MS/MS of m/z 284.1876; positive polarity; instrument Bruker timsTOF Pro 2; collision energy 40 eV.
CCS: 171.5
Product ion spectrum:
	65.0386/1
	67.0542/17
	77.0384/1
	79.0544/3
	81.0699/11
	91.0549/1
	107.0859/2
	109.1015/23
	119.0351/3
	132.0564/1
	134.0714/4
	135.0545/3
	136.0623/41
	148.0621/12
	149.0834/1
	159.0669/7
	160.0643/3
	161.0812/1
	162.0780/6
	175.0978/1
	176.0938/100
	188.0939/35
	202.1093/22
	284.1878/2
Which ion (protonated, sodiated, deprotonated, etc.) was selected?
[M+H]+
Possible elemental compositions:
C16H21N5 (+2.2 ppm), C15H26ClN3 (-4.2 ppm), C8H25N7O2S (+4.5 ppm), C15H25NO4 (+6.9 ppm), C13H25N5S (-9.7 ppm); 12 CHNOPSFCl formulas within 10 ppm
What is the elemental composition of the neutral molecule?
C16H21N5
List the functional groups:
imidazole; pyrimidine
Elucidated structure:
c1nc(NC2CC23CCCCC3)c2ncn(C3CC3)c2n1
